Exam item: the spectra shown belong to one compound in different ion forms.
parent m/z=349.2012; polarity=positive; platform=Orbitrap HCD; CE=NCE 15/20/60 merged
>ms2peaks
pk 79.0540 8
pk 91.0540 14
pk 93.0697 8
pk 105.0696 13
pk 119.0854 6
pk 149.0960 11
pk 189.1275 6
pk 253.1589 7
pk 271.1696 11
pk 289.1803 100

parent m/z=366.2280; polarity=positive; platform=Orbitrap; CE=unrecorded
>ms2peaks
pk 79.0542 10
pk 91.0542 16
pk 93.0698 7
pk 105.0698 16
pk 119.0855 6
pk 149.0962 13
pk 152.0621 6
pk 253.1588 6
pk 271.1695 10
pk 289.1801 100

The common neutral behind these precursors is 348.1939 from 349.2012 as [M+H]+; 348.1942 from 366.2280 as [M+NH4]+.
What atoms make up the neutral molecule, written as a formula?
C20H28O5
What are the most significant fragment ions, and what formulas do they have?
from the [M+H]+ precursor, 289.1803 C18H25O3+, 271.1696 C18H23O2+, 149.0960 C10H13O+, 105.0696 C8H9+, 91.0540 C7H7+
To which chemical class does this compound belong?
Eicosanoids
SMILES:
CC(=O)OC1(CCCCC2CCC(=O)O2)C=CC(=O)C1CC=CCC
